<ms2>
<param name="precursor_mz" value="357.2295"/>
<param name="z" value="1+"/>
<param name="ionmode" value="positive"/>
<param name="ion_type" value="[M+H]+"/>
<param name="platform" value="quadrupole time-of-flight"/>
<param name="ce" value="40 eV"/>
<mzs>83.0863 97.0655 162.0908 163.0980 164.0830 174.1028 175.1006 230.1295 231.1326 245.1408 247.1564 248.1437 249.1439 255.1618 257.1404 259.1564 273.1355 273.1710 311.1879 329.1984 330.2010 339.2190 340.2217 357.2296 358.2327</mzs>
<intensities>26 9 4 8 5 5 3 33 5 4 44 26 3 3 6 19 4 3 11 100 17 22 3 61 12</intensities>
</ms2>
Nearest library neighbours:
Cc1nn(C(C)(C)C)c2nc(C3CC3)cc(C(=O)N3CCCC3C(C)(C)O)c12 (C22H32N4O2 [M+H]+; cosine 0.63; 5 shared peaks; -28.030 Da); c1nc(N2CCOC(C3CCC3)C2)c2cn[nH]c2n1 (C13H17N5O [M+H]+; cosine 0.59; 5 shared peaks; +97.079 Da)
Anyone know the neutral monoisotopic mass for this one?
356.2212
Candidate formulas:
C10H29FN10OS (-2.3 ppm), C20H28N4O2 (+2.8 ppm), C15H29ClN8 (+5.2 ppm), C17H32N4O2S (-6.7 ppm); 34 CHNOPSFCl formulas within 10 ppm
Identify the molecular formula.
C20H28N4O2
Fragment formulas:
339.2190 C20H27N4O+, 329.1984 C18H25N4O2+, 247.1564 C13H19N4O+, 230.1295 C13H16N3O+, 83.0863 C6H11+
Translate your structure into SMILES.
CCC1(C(=O)Nc2ncnc3c2c(C)c(C)n3CC2CCCO2)CCC1
Give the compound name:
N-{5,6-dimethyl-7-[(oxolan-2-yl)methyl]-7H-pyrrolo[2,3-d]pyrimidin-4-yl}-1-ethylcyclobutane-1-carboxamide
